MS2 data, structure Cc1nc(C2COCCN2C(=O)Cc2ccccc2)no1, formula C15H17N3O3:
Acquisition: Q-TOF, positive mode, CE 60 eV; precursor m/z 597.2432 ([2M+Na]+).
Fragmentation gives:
310.1159 → 21.2 | 86.0605 → 100.0
